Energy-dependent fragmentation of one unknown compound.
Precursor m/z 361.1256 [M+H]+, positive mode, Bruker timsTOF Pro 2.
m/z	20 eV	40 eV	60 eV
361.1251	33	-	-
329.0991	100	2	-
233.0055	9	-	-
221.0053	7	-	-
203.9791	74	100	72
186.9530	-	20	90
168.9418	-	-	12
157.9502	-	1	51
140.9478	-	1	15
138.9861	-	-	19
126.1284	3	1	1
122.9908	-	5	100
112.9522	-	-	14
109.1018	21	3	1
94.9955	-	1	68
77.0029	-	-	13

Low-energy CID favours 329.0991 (C14H21N2O3S2+), whereas high-energy CID favours 122.9908 (C6H3OS+).
FRAGMENTS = 329.0991 C14H21N2O3S2+; 203.9791 C6H6NO3S2+; 186.9530 C6H3O3S2+; 168.9418 C6HO2S2+; 157.9502 C5H2O2S2+; 140.9478 C5HOS2+; 122.9908 C6H3OS+; 112.9522 C4HS2+
FORMULA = C15H24N2O4S2
SMILES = NS(=O)(=O)c1cc(C)c(C(=O)N2CCCC2(CCC)COC)s1
